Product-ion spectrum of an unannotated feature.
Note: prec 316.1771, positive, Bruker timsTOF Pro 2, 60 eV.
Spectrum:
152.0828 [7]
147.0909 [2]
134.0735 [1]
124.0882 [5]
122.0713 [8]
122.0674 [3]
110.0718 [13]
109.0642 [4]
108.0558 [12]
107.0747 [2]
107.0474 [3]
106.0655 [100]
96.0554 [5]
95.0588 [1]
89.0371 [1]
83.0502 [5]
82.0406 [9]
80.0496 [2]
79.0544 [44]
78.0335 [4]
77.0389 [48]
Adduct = [M+H]+
Neutral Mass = 315.1695
Precursor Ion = C16H22N5O2+
Fragments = 110.0718 C5H8N3+; 108.0558 C5H6N3+; 106.0655 C7H8N+; 82.0406 C3H4N3+; 77.0389 C6H5+
Formula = C16H21N5O2
Rdbe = 9
Groups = amide; pyridine
Smiles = Cc1ccc(C(=O)N(C)CC2OCCC2c2ncn[nH]2)nc1C
